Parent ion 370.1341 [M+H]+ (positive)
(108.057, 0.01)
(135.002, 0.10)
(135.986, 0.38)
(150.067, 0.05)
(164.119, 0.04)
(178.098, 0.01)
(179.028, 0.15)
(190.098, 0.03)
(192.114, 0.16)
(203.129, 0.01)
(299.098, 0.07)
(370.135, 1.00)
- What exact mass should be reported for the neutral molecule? 369.1259
- Which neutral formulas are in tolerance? C18H19N5O2S (+2.4 ppm), C14H19N5O7 (-4.4 ppm), C15H17F2N5O4 (+5.3 ppm), C12H24ClN5O4S (+8.3 ppm); 93 CHNOPSFCl formulas within 10 ppm
- Elemental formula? C18H19N5O2S
- Major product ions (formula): 192.114 C10H14N3O+, 179.028 C8H7N2OS+, 135.986 C6H2NOS+
- Present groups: amide, nitrile, morpholine, pyrrolidine, thiophene, pyrimidine
- Enter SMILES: c1csc(C(=O)N2CCOC(c3ccnc(N4CCCC4)n3)C2)c1C#N
- Instrument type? Bruker timsTOF Pro 2
- Energy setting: 20/40/60 eV combined
- Collision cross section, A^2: 176.6
